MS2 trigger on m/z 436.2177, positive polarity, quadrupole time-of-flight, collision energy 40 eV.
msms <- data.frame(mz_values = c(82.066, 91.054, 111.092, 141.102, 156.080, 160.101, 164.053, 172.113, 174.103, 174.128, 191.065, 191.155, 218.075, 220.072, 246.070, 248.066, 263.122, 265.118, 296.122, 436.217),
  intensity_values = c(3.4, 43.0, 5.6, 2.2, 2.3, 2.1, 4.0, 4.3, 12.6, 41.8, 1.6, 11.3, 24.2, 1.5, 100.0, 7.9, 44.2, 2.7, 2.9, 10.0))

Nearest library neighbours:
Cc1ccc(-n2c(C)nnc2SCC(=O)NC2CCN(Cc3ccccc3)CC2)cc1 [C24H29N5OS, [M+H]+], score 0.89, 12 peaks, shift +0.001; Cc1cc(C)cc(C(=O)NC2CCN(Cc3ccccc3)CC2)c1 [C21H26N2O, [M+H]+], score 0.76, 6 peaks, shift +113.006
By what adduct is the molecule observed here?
[M+H]+
Possible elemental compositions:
C24H29N5OS (+2.6 ppm), C19H37Cl2F2NO3 (-3.3 ppm), C19H35FN3O3PS (-3.8 ppm), C19H29F4N5S (+5.6 ppm), C20H31F2NO7 (+8.2 ppm); 122 CHNOPSFCl formulas within 10 ppm
Formula:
C24H29N5OS
Identify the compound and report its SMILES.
c1cccc(CN2CCC(NC(=O)CSc3nncn3-c3ccc(C)c(C)c3)CC2)c1
